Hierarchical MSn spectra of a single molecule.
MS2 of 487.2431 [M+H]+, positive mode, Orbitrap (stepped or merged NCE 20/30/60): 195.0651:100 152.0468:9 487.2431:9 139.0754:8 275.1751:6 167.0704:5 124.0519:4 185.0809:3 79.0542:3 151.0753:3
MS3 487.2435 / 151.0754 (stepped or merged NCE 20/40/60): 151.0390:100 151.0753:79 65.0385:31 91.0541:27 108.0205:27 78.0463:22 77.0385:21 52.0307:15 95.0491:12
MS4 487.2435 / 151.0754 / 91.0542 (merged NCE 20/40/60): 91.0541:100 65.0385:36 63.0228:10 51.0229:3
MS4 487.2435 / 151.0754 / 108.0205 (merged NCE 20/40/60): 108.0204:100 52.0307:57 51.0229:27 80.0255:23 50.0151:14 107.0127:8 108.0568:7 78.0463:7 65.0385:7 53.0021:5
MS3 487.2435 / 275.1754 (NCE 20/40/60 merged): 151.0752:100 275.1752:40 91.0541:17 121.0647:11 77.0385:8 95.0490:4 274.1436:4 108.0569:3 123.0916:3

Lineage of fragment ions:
C26H35N2O7+, minus C17H24N2O5 gives C9H11O2+, minus C2H4O2 gives C7H7+
C26H35N2O7+, minus C17H24N2O5 gives C9H11O2+, minus C3H7 gives C6H4O2+
C26H35N2O7+, minus C10H12O5 gives C16H23N2O2+
1. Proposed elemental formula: C26H34N2O7
2. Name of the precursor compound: N-[(3,5-DIMETHOXYPHENYL)METHYL]-4-METHYL-1-(3,4,5-TRIMETHOXYBENZOYL)PIPERIDINE-4-CARBOXAMIDE
3. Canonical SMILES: O(C)c1cc(CNC(=O)C2(C)CCN(C(=O)c3cc(OC)c(OC)c(OC)c3)CC2)cc(OC)c1
